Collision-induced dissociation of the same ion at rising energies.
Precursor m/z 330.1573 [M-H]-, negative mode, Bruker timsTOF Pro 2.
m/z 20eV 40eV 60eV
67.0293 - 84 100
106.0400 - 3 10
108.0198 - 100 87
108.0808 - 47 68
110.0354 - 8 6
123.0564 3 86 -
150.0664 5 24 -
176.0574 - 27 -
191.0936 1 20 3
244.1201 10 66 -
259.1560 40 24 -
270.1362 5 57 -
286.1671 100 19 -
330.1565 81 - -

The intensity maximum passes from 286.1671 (C15H20N5O-) at low energy to 67.0293 (C3H3N2-) at high energy.
Q: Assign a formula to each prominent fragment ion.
286.1671 C15H20N5O-, 270.1362 C14H16N5O-, 244.1201 C12H14N5O-, 176.0574 C7H6N5O-, 150.0664 C7H8N3O-, 123.0564 C6H7N2O-, 108.0198 C4H2N3O-, 106.0400 C5H4N3-
Formula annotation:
C16H21N5O3
Canonical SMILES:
CC(C)(C(=O)O)n1cc(NC(=O)c2ccnn2C2CCCC2)cn1
